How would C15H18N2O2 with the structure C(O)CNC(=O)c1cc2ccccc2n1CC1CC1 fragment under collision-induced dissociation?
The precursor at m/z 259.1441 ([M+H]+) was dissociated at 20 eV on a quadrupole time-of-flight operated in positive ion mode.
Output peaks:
116.108 (19), 118.065 (9, C8H8N+), 130.066 (16, C9H8N+), 144.045 (43, C9H6NO+), 155.073 (3, C11H9N+), 156.082 (4, C11H10N+), 170.097 (43, C12H12N+), 172.112 (75, C12H14N+), 187.087 (11, C11H11N2O+), 188.070 (9, C11H10NO2+), 198.092 (100, C13H12NO+), 205.097 (9, C11H13N2O2+), 217.097 (13, C12H13N2O2+), 259.144 (46, C15H19N2O2+)
CCS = 159.9
